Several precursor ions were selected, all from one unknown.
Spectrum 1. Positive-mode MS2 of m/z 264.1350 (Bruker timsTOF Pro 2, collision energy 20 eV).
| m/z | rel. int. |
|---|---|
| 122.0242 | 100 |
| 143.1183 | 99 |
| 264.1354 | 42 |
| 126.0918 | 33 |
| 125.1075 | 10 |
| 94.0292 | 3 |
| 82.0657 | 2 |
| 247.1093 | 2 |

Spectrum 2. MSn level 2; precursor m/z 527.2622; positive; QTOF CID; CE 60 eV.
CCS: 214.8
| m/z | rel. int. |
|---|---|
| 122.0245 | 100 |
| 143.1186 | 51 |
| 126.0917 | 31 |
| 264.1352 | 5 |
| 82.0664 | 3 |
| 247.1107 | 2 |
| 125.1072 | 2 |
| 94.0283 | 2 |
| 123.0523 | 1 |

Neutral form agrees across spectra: 263.1277 from 264.1350 as [M+H]+; 263.1275 from 527.2622 as [2M+H]+.
Neutral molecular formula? C13H17N3O3. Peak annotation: from the [M+H]+ precursor, 143.1183 C7H15N2O+; 126.0918 C7H12NO+; 125.1075 C7H13N2+; 122.0242 C6H4NO2+. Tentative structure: NC(=O)CC1CCN(C(=O)c2ccc(O)nc2)CC1.
